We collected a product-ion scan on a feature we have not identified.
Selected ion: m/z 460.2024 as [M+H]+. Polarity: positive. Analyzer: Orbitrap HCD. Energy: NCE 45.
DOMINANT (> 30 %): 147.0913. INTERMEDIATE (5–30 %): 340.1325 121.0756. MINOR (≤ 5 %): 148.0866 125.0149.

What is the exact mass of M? 459.1938
Precursor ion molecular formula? C25H27ClN7+
Assign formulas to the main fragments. 340.1325 C18H19ClN5+; 147.0913 C9H11N2+; 121.0756 C7H9N2+
What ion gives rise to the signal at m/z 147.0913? C9H11N2+
Which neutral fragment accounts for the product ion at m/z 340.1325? C7H8N2
Diagnostic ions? 125.0149 = chlorobenzyl
Which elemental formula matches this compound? C25H26ClN7
What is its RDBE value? 16
Molecule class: Piperazines
Please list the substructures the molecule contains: aniline nitrogen, benzene ring, pyridine, piperazine, pyrimidine, aryl chloride
Identity: 1-{2-[(4-CHLOROPHENYL)METHYL]-5H,6H,7H,8H-[1,2,4]TRIAZOLO[3,2-B]QUINAZOLIN-9-YL}-4-(PYRIDIN-2-YL)PIPERAZINE
Report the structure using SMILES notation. c1cccnc1N1CCN(c2c3c(nc4nc(Cc5ccc(Cl)cc5)nn24)CCCC3)CC1
